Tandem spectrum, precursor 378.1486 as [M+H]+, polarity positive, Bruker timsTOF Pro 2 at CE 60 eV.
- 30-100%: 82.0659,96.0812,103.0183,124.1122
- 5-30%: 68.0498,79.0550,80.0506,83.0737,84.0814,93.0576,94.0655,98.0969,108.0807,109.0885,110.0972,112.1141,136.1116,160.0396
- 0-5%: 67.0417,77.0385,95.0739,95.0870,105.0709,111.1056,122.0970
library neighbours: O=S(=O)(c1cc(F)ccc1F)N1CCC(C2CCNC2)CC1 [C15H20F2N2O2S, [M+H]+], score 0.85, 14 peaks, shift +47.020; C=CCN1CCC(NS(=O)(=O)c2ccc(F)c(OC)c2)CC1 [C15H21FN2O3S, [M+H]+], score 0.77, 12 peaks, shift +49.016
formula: C18H23N3O4S
fragments: 124.1122 C8H14N+, 103.0183 C7H3O+, 96.0812 C6H10N+, 82.0659 C5H8N+, 80.0506 C5H6N+
diagnostic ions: 84.0814 = tetrahydropyridinium (piperidine type)
smiles: CN1C(=O)c2ccc(S(=O)(=O)N3CCC(C4CCNC4)CC3)cc2C1=O
